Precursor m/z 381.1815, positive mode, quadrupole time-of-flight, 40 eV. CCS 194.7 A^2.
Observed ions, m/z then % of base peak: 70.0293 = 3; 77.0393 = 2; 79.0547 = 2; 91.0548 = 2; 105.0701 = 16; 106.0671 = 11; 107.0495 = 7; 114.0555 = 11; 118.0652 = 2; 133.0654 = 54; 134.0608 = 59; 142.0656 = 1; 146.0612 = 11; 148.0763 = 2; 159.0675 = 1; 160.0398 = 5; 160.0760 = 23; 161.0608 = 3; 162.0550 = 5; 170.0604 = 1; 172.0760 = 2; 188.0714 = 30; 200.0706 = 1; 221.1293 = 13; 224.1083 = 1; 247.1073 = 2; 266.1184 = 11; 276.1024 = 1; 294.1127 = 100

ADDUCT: [M+H]+
NEUTRAL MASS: 380.1736
PRECURSOR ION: C22H25N2O4+
FRAGMENTS: 294.1127 C18H16NO3+; 134.0608 C8H8NO+; 133.0654 C9H9O+
NEUTRAL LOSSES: C4H9NO (morpholine) to 294.1127
FORMULA: C22H24N2O4
RDBE: 12
GROUPS: amide, benzene ring, morpholine
SMILES: Cc1c(NC(=O)C2COc3ccccc3C2)cccc1C(=O)N1CCOCC1
NAME: N-[2-methyl-3-(morpholine-4-carbonyl)phenyl]-3,4-dihydro-2H-1-benzopyran-3-carboxamide
